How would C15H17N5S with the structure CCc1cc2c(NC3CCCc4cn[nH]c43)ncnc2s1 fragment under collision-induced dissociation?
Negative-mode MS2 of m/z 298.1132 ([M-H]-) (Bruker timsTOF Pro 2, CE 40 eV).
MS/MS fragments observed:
strong (>30%): 163.021 178.044
medium (5-30%): 162.013
weak (<5%): 117.045 124.023
Ion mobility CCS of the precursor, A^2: 183.1
